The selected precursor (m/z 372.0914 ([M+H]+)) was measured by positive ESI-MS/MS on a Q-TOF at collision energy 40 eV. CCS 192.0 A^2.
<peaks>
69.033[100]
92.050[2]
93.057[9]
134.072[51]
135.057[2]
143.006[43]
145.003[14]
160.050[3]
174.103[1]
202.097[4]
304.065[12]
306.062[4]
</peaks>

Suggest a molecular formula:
C19H15ClFN3O2
Precursor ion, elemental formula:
C19H16ClFN3O2+
What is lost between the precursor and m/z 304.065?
C4H4O
What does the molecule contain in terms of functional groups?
amide, benzene ring, aryl fluoride, aryl chloride
Propose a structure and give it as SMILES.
O=C(Cc1c(F)cccc1Cl)Nc1cccc(-c2noc(C3CC3)n2)c1
